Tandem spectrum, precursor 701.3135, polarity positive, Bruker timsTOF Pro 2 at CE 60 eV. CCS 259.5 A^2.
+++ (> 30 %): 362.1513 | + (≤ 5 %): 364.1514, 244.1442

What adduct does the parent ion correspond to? [2M+Na]+. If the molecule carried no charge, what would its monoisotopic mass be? 339.1617. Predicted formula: C16H25N3O3S. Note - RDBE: 6. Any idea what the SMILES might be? Cn1ccc(CC(=O)N(C2CCCCC2)C2CCS(=O)(=O)C2)n1. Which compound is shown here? N-cyclohexyl-N-(1,1-dioxo-1lambda6-thiolan-3-yl)-2-(1-methyl-1H-pyrazol-3-yl)acetamide.
